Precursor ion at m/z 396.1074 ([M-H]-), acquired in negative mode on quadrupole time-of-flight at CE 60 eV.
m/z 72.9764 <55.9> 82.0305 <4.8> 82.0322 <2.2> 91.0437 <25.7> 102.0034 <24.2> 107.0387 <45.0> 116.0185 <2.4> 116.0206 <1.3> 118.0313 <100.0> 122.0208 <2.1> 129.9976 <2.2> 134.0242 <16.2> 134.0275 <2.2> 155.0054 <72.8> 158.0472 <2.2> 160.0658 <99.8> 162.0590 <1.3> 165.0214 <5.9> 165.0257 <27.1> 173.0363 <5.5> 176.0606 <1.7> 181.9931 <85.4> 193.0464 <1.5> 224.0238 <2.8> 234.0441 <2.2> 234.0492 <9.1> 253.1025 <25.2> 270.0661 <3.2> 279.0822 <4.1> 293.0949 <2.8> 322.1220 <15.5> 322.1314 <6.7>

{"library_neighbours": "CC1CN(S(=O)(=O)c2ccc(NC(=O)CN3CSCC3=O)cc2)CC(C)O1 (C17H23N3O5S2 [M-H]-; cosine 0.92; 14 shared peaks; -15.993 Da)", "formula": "C17H23N3O4S2", "smiles": "S(=O)(=O)(c1ccc(NC(=O)CN2CSCC2=O)cc1)N1CCCCCC1"}
